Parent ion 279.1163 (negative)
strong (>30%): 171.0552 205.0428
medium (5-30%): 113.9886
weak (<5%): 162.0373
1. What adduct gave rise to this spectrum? [M-H]-
2. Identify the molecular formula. C14H20N2O2S
3. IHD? 6
4. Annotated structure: CC(C)(C)OC(=O)NC(Cc1ccccc1)C(N)=S
5. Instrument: Orbitrap ID-X
6. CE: NCE 15%
